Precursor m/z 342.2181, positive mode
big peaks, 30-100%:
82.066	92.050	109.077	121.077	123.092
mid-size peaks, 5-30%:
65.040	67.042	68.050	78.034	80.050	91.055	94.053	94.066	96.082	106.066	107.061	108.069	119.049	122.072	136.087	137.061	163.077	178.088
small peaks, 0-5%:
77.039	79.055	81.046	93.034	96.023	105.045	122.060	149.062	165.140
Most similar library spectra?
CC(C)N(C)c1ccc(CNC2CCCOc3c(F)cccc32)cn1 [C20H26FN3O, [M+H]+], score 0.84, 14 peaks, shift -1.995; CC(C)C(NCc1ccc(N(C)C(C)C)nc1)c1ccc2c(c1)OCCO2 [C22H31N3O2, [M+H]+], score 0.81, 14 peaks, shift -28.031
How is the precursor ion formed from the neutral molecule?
[M+H]+
Provide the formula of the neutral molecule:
C20H27N3O2
Determine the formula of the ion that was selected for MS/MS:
C20H28N3O2+
Assign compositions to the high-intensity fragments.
163.077 C10H11O2+; 123.092 C7H11N2+; 121.077 C7H9N2+; 109.077 C6H9N2+; 92.050 C6H6N+
What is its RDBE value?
9
Give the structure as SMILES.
CC(NCc1ccc(N(C)C(C)C)nc1)c1ccc2c(c1)OCCO2
Instrument:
Bruker timsTOF Pro 2
Collision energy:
60 eV
Collision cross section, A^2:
178.2
